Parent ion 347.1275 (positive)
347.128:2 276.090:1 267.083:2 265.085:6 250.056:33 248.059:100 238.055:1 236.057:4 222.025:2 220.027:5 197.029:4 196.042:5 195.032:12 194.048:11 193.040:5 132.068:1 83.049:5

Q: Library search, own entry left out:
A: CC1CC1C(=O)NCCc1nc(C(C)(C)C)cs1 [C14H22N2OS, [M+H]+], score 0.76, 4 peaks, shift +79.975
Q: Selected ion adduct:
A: [M+H]+
Q: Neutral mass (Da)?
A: 346.1197
Q: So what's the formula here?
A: C17H19ClN4O2
Q: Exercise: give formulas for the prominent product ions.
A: 248.059 C12H11ClN3O+; 195.032 C9H8ClN2O+; 194.048 C9H9ClN3+
Q: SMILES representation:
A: CC1CC1C(=O)NCCC(=O)Nc1ccc(-n2ccnc2)c(Cl)c1
Q: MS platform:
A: Bruker timsTOF Pro 2
Q: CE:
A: 40 eV
Q: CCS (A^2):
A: 192.3
